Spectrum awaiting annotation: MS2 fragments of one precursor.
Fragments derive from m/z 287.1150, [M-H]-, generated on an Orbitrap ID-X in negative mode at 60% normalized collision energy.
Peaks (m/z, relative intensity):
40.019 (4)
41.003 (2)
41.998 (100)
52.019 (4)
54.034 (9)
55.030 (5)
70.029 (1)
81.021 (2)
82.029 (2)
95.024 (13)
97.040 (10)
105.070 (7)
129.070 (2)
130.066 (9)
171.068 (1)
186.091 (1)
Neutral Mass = 288.1222
Precursor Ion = C14H15N4O3-
Fragments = 130.066 C9H8N-; 105.070 C8H9-; 95.024 C4H3N2O-; 41.998 CNO-; 40.019 C2H2N-
Diagnostic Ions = 41.998 = cyanate
Formula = C14H16N4O3
Rdbe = 9
Groups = carboxylic acid, amide, benzene ring
Smiles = Cc1cccc(C)c1CNC(=O)c1cn(CC(=O)O)nn1
